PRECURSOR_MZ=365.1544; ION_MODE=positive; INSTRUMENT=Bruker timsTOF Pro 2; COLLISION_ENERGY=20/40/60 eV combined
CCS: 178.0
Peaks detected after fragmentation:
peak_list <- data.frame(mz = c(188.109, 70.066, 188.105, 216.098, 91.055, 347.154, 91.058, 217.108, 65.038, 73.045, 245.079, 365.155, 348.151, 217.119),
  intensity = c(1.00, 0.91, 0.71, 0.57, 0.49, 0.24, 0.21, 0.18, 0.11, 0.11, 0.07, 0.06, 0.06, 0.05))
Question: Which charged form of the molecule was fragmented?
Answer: [M+H]+
Question: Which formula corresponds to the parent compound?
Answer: C18H24N2O4S
Question: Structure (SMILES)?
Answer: CN(C(=O)C1CCCN1C(=O)Cc1ccccc1)C1CCS(=O)(=O)C1
